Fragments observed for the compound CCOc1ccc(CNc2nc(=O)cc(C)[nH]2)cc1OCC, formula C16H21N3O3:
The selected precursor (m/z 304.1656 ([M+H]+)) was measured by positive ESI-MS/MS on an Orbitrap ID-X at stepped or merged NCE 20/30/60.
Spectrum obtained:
109.039:4 123.044:100 138.066:33 151.075:43 179.107:68 304.166:8
